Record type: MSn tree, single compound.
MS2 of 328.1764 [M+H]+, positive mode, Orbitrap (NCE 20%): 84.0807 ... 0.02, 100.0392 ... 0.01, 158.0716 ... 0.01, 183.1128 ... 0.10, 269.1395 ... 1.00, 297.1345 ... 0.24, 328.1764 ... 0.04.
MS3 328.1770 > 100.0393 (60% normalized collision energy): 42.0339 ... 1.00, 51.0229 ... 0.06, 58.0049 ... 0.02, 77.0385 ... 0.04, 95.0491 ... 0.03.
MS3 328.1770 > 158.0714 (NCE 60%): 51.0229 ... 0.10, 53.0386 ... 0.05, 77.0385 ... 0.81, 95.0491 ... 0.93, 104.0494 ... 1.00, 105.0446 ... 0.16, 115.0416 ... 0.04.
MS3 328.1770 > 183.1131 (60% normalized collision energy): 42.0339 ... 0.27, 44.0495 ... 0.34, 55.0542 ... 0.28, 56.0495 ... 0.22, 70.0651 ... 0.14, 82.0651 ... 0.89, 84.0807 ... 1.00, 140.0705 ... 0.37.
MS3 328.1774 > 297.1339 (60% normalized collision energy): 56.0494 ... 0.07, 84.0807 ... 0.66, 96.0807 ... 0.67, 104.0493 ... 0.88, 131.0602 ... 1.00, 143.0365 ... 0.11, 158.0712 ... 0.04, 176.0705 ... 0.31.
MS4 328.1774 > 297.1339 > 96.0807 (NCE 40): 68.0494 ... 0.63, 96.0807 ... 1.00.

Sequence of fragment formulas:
C17H22N5O2+ -(C8H14N2O2)-> C9H8N3+
C17H22N5O2+ -(C8H7N3)-> C9H15N2O2+
C17H22N5O2+ -(CH5N)-> C16H17N4O2+ -(C10H7N3O2)-> C6H10N+
1. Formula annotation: C17H21N5O2
2. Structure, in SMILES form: CNC(=O)C1CCCCN1C(=O)Cn1cnc(-c2ccccc2)n1
